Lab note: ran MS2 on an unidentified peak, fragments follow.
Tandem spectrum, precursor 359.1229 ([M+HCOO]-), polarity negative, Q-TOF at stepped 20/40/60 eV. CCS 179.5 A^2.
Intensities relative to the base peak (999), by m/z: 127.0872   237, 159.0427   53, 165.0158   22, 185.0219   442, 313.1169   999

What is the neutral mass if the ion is [M+HCOO]-? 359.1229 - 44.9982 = 314.1247 Da.
Against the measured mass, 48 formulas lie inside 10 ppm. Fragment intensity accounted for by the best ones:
C15H17F3N2O2 +1.5 ppm, 100%
C13H14N8O2 +2.3 ppm, 100%
C17H18N2O4 -6.2 ppm, 100%
C12H18N4O6 +6.6 ppm, 100%
In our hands C15H17F3N2O2 and C13H14N8O2 covered the product ions equally; we went with C15H17F3N2O2 (+1.5 ppm, RDBE 7).
Key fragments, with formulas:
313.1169 C15H16F3N2O2-, loss of formic acid from the adduct (CH2O2)
185.0219 C9H4F3O-, loss of C7H14N2O3
159.0427 C8H6F3-, loss of C8H12N2O4
127.0872 C6H11N2O-, loss of C10H7F3O3
Annotation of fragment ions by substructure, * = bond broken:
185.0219 *C(=O)Cc1cccc(C(F)(F)F)c1
159.0427 *Cc1cccc(C(F)(F)F)c1
127.0872 *N1CCCC(C(N)=O)C1
Output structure NC(=O)C1CCCN(C(=O)Cc2cccc(C(F)(F)F)c2)C1, formula C15H17F3N2O2.
This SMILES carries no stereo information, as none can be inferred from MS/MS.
